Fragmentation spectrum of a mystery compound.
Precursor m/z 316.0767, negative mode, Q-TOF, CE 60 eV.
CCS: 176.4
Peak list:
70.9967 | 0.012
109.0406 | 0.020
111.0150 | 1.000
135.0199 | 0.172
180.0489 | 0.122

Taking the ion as [M-H]-, the neutral mass is 316.0767 + 1.0073 = 317.0840 Da.
Accurate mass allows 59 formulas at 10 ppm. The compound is C15H15N3O3S (+1.8 ppm, 10 rings plus double bonds).
Fragment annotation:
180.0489 C9H10NOS-, loss of C6H4N2O2
135.0199 C6H3N2O2-, loss of C9H11NOS
111.0150 C5H5NS-, loss of C10H9N2O3
Fragments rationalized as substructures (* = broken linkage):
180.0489 *c1sc(NC(=O)C2CC2)cc1C
135.0199 *C(=O)Nc1ncccc1O
111.0150 *Nc1cc(C)c(*)s1
Everything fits Cc1cc(NC(=O)C2CC2)sc1C(=O)Nc1ncccc1O, a C15H15N3O3S molecule.
